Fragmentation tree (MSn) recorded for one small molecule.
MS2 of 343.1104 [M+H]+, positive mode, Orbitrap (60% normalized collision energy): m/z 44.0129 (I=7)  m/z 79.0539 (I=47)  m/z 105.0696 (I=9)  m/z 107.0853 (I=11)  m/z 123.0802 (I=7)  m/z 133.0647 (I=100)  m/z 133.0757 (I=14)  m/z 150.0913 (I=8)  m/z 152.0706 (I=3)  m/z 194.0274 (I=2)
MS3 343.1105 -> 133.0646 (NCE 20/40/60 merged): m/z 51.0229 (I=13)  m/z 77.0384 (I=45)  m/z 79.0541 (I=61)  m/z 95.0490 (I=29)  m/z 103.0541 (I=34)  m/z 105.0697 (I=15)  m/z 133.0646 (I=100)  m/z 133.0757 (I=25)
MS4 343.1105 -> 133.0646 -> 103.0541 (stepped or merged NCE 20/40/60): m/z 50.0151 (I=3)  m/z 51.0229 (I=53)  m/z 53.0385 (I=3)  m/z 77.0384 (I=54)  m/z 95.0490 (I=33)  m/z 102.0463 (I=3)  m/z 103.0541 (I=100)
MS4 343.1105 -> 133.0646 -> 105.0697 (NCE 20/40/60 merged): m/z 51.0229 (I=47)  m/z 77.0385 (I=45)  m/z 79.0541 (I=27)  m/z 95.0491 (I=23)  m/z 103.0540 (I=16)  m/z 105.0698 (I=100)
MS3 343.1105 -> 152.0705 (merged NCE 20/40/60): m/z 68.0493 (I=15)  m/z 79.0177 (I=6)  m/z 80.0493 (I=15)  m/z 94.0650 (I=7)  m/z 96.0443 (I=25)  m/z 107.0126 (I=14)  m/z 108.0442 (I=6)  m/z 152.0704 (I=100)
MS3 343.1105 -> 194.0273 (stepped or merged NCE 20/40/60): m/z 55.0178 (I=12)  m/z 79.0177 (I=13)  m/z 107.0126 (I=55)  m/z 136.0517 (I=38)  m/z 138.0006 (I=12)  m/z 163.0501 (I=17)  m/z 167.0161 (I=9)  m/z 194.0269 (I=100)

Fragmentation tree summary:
C18H19N2O3S+ -(C9H10N2O2S)-> C9H9O+ -(CH2O)-> C8H7+
C18H19N2O3S+ -(C9H10N2O2S)-> C9H9O+ -(CO)-> C8H9+
C18H19N2O3S+ -(C10H9NOS)-> C8H10NO2+
C18H19N2O3S+ -(C9H11NO)-> C9H8NO2S+
Q: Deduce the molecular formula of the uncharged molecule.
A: C18H18N2O3S
Q: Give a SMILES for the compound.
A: c1(NC(=S)NC(=O)c2ccc(CC)cc2)ccc2c(c1)OCCO2
Q: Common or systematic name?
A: N-(2,3-dihydro-1,4-benzodioxin-6-ylcarbamothioyl)-4-ethylbenzamide
